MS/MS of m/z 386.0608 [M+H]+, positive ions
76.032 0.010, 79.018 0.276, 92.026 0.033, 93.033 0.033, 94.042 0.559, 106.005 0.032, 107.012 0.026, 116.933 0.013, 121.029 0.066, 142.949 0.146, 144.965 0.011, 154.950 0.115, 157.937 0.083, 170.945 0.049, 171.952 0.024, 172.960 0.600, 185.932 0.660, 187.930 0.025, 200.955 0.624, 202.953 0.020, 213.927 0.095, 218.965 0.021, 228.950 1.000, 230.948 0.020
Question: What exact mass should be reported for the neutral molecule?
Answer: 385.0525
Question: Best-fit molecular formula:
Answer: C16H20BrNO5
Question: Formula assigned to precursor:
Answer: C16H21BrNO5+
Question: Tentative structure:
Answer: CCCOc1c(Br)cc(C(=O)N2CCCC2C(=O)O)cc1OC
Question: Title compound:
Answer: 1-(3-bromo-5-methoxy-4-propoxybenzoyl)pyrrolidine-2-carboxylic acid
Question: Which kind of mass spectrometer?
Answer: Bruker timsTOF Pro 2
Question: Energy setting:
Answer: 60 eV
Question: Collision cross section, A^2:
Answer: 184.8
